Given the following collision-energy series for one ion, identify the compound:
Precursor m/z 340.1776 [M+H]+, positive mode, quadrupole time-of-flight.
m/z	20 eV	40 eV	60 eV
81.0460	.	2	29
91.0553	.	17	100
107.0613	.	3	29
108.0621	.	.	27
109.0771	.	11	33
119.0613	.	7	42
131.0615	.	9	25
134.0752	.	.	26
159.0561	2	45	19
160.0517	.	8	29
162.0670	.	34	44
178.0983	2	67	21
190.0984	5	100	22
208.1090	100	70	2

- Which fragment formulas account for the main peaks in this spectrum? 190.0984 C10H12N3O+, 178.0983 C9H12N3O+, 162.0670 C8H8N3O+, 160.0517 C8H6N3O+, 159.0561 C9H7N2O+, 131.0615 C8H7N2+, 119.0613 C7H7N2+, 109.0771 C6H9N2+
- Formula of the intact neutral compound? C18H21N5O2
- SMILES: CCn1ccnc1C1OCCC1Nc1nc(-c2ccc(C)cc2)no1
